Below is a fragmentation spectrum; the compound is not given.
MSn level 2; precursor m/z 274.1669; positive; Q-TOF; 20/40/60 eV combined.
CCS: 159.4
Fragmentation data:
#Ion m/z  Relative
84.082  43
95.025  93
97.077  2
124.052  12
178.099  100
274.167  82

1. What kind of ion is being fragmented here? [M+H]+
2. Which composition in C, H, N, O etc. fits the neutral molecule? C14H19N5O
3. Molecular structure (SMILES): Cc1cc(C)n(C2CCCN(C(=O)c3cc[nH]n3)C2)n1
